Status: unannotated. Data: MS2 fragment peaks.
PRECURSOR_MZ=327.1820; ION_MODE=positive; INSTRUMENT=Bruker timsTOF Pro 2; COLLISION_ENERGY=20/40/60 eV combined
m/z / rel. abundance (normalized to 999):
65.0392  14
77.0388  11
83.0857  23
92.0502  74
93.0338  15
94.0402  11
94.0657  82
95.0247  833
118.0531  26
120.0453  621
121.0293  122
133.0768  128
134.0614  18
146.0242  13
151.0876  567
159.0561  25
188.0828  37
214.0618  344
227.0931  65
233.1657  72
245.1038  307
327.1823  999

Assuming [M+H]+, subtracting the adduct gives 327.1820 - 1.0073 = 326.1747 Da for the neutral.
Candidate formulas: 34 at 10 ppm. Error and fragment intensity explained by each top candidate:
C18H22N4O2 +1.4 ppm, 100%
C13H23ClN8 +4.0 ppm, 95%
C11H19FN10O +6.1 ppm, 96%
The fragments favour C18H22N4O2 (+1.4 ppm; RDBE 10).
Fragments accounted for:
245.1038 C12H13N4O2+, loss of C6H10
214.0618 C11H8N3O2+, loss of C7H15N
151.0876 C8H11N2O+, loss of C10H12N2O
133.0768 C8H9N2+, loss of C10H14N2O2
120.0453 C7H6NO+, loss of C11H17N3O
95.0247 C4H3N2O+, loss of C14H20N2O
94.0657 C6H8N+, loss of C12H15N3O2
Assign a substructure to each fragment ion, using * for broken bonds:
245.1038 *N(C)C(=O)c1ccc(NC(=O)c2cc[nH]n2)cc1
214.0618 *C(=O)c1ccc(NC(=O)c2cc[nH]n2)cc1
151.0876 *Nc1ccc(C(=O)N(*)C)cc1
95.0247 *C(=O)c1cc[nH]n1
ID: CN(C(=O)c1ccc(NC(=O)c2cc[nH]n2)cc1)C1CCCCC1  FORMULA: C18H22N4O2
